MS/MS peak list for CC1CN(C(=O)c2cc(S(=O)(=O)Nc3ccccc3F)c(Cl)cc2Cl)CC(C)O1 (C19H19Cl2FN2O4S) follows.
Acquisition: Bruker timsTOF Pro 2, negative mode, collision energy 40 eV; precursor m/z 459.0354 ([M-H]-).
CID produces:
# abundant, above 30% of base peak
359.098, 395.076, 423.061 [C19H17ClFN2O4S-], 459.038 [C19H18Cl2FN2O4S-]
# less abundant, 5-30%
110.041 [C6H5FN-], 302.036, 375.066
Ion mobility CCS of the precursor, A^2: 196.0
